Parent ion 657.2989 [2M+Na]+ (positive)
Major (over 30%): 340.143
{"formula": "C17H20FN3O2", "precursor_ion": "C34H40F2N6NaO4+", "fragments": "340.143 C17H20FN3NaO2+", "instrument": "Bruker timsTOF Pro 2", "collision_energy": "60 eV", "ccs": "254.8"}
